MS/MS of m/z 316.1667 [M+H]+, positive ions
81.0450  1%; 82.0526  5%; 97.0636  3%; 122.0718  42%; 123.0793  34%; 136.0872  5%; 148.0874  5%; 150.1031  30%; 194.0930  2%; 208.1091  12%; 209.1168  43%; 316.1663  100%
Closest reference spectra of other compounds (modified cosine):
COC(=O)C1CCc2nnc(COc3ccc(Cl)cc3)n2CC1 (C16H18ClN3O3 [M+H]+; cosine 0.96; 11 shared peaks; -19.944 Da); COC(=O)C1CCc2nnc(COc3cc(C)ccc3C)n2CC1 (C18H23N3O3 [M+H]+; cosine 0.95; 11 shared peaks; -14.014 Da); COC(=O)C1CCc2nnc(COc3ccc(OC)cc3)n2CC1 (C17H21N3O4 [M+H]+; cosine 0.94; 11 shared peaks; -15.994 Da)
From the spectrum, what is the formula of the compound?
C17H21N3O3
Annotate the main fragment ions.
208.1091 C10H14N3O2+, 150.1031 C8H12N3+, 148.0874 C8H10N3+, 136.0872 C7H10N3+, 123.0793 C8H11O+, 122.0718 C6H8N3+, 97.0636 C6H9O+
Elucidated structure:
COC(=O)C1CCc2nnc(COc3ccc(C)cc3)n2CC1
Known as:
methyl 3-[(4-methylphenoxy)methyl]-5H,6H,7H,8H,9H-[1,2,4]triazolo[4,3-a]azepine-7-carboxylate
Instrument:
Bruker timsTOF Pro 2
Collision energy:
20/40/60 eV combined
Collision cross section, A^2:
178.1
